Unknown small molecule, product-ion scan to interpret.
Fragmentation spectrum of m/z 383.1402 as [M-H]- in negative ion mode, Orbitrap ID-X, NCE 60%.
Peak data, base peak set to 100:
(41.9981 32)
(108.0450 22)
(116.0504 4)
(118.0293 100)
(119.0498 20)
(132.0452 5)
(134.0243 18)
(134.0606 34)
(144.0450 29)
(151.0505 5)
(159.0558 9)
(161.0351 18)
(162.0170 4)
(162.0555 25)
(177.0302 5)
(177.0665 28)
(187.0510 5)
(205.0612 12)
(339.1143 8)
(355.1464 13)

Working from [M-H]-: M = 383.1402 + 1.0073 = 384.1475 Da.
Formula: C21H21FN2O4, -2.8 ppm, RDBE 12 (one of 59 candidates at 5 ppm).
Fragment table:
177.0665 C9H9N2O2-, loss of C12H11FO2
162.0555 C9H8NO2-, loss of C12H12FNO2
144.0450 C9H6NO-, loss of C12H14FNO3
134.0606 C8H8NO-, loss of C13H12FNO3
118.0293 C7H4NO-, loss of C14H16FNO3
108.0450 C6H6NO-, loss of C15H14FNO3
41.9981 CNO-, loss of C20H20FNO3; cyanate
Interpreted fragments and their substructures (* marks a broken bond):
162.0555 *c1cccc2c1OC(C)C(=O)N2
Record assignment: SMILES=CC1Oc2c(cccc2C(=O)NC2(c3ccc(F)cc3)CCOCC2)NC1=O; formula=C21H21FN2O4
Stereoisomers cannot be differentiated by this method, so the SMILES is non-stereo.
